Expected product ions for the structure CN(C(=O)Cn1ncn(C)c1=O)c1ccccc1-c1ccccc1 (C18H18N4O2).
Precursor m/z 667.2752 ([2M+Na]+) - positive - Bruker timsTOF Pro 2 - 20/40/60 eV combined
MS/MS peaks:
345.1327	100
112.0508	15
140.0452	3
196.1115	3
184.1121	2
Collision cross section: 244.3
